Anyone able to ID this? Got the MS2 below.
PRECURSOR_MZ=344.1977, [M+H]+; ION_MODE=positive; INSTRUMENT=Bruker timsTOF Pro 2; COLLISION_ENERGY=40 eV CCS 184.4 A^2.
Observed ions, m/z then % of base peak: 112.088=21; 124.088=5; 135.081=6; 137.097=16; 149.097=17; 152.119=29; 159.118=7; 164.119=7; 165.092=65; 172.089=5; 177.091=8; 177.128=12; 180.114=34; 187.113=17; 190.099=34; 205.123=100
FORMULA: C19H25N3O3
SMILES: Cc1c(C)c2c(c(C)c1O)CCC(C)(C(=O)N(C)c1ccn(C)n1)O2
